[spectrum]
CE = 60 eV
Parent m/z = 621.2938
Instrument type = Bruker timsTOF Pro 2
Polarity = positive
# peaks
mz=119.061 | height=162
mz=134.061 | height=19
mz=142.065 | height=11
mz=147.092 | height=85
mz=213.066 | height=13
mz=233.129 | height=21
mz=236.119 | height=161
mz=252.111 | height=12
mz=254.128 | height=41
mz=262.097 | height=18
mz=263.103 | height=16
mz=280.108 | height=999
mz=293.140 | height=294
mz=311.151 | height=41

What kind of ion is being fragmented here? [2M+H]+. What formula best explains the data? C17H18N4O2. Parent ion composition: C34H37N8O4+. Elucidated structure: C(=O)(NC)c1ccc(C)c(NC(=O)c2ccnc(C3CC3)n2)c1.
